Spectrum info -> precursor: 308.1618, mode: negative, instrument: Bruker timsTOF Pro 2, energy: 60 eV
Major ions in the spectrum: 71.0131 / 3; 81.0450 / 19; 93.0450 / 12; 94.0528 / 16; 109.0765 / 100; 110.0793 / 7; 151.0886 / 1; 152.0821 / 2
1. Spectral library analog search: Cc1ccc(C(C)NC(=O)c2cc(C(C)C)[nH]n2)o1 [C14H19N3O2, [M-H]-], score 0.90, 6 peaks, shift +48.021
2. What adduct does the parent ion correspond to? [M-H]-
3. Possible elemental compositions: C15H23N3O4 (+0.7 ppm), C9H24N7O3P (+4.1 ppm), C13H28FN3S2 (-5.8 ppm), C11H19N9O2 (+9.4 ppm); 20 CHNOPSFCl formulas within 10 ppm
4. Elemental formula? C15H23N3O4
5. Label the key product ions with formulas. 109.0765 C6H9N2-, 93.0450 C5H5N2-
6. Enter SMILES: [nH]1nc(C(=O)N(CCC(=O)O)CC2CCCO2)cc1C(C)C
